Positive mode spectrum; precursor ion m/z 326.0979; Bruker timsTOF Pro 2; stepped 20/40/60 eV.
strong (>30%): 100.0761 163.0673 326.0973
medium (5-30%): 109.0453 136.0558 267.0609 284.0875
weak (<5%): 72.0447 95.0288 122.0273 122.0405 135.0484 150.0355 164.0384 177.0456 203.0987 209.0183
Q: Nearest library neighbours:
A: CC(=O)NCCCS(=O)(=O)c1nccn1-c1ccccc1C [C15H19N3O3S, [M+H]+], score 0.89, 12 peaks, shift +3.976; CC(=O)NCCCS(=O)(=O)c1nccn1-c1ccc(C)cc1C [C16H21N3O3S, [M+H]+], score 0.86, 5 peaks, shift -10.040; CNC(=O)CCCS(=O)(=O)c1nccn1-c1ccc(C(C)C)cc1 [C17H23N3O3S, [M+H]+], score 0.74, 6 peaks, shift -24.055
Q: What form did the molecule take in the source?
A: [M+H]+
Q: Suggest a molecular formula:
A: C14H16FN3O3S
Q: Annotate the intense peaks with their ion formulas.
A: 267.0609 C12H12FN2O2S+, 163.0673 C9H8FN2+, 100.0761 C5H10NO+
Q: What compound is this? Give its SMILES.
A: CC(=O)NCCCS(=O)(=O)c1nccn1-c1cccc(F)c1
